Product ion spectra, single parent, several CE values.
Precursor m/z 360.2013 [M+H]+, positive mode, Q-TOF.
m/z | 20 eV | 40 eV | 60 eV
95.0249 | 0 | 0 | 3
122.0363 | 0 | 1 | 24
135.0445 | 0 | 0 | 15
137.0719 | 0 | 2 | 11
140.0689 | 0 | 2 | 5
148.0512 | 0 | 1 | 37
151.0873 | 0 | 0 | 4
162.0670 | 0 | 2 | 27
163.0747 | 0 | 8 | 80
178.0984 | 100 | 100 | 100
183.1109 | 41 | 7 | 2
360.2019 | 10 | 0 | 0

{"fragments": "183.1109 C7H14F3N2+; 178.0984 C9H12N3O+; 162.0670 C8H8N3O+; 148.0512 C7H6N3O+; 137.0719 C7H9N2O+; 122.0363 C5H4N3O+", "formula": "C16H24F3N5O", "smiles": "FC(F)(F)C(C)N1CCN(C(=O)Nc2cnc(C(C)(C)C)nc2)CC1"}
